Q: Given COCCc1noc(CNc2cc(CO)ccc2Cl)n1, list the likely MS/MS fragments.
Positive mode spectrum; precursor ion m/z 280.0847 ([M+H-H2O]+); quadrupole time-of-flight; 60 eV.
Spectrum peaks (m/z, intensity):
faint, <5%:
77.041	105.051	105.059	127.032	140.023
moderate, 5-30%:
65.040	89.040	97.042	102.035	116.050	117.058	118.065	119.073	125.016
intense, >30%:
91.055	154.043
CCS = 158.3
